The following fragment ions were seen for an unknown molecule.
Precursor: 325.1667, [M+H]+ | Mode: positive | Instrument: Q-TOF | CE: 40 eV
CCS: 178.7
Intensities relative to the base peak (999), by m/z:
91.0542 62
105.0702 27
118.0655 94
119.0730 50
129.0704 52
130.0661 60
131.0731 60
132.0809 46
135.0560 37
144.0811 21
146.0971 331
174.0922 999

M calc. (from [M+H]+): 325.1667 - 1.0073 = 324.1594 Da
Elemental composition C18H20N4O2 (+2.5 ppm, RDBE 11), picked from 34 formulas within 10 ppm.
Fragment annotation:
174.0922 C11H12NO+, loss of C7H9N3O
146.0971 C10H12N+, loss of C8H9N3O2
132.0809 C9H10N+, loss of C9H11N3O2
131.0731 C9H9N+, loss of C9H12N3O2
130.0661 C9H8N+, loss of C9H13N3O2
129.0704 C10H9+, loss of C8H12N4O2
119.0730 C8H9N+, loss of C10H12N3O2
118.0655 C8H8N+, loss of C10H13N3O2
91.0542 C7H7+, loss of C11H14N4O2; benzyl/tropylium
Pieces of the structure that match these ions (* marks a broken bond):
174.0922 *Cc1cccc(N2CCCC2=O)c1
91.0542 *Cc1cccc(*)c1
So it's O=C(NCc1cccc(N2CCCC2=O)c1)c1cc(C2CC2)[nH]n1, which fits C18H20N4O2.
